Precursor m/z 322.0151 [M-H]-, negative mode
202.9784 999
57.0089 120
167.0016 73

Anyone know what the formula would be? C14H11Cl2N3O2. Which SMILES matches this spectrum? O=C(NNC(=O)c1ccc(Cl)cc1Cl)Nc1ccccc1. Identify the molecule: 2-(2,4-dichlorobenzoyl)-N-phenylhydrazinecarboxamide. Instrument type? Orbitrap ID-X. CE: 30% (normalized).
